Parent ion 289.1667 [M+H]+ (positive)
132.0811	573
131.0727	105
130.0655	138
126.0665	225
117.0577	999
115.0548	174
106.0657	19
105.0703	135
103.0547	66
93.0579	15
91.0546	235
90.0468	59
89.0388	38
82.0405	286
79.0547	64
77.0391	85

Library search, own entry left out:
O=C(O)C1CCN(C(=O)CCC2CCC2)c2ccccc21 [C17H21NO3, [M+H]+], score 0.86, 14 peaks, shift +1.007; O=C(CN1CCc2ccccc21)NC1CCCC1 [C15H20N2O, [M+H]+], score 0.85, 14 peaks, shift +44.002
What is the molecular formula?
C15H20N4O2
Determine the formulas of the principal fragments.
132.0811 C9H10N+; 130.0655 C9H8N+; 126.0665 C5H8N3O+; 117.0577 C8H7N+; 115.0548 C9H7+; 105.0703 C8H9+; 91.0546 C7H7+; 82.0405 C3H4N3+
Annotated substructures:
methoxy, aniline nitrogen, benzene ring
Deduced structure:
COCCc1ccccc1NCc1nnc2n1CCOC2
MS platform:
Bruker timsTOF Pro 2
CE:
60 eV
CCS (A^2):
164.6
